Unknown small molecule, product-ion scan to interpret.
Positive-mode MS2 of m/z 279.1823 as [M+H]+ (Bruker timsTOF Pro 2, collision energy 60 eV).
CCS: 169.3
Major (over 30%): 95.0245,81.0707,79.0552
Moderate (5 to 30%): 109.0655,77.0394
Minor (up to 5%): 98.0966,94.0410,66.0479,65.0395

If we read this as [M+H]+, the neutral should be 279.1823 - 1.0073 = 278.1750 Da.
10 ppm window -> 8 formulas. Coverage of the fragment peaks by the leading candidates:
C11H23FN4O3 -1.4 ppm, 80%
C14H22N4O2 +2.7 ppm, 100%
C9H23ClN8 +5.8 ppm, 60%
Record: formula C14H22N4O2; mass accuracy +2.7 ppm; RDBE 6; chosen by fragment support.
Fragment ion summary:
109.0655 C7H9O+, loss of C7H14N4O
95.0245 C4H3N2O+, loss of C10H20N2O
81.0707 C6H9+, loss of C8H14N4O2
79.0552 C6H7+, loss of C8H16N4O2
77.0394 C6H5+, loss of C8H18N4O2
Match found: C14H22N4O2 / CC(C)n1nccc1C(=O)NC1CCCCC1C(N)=O
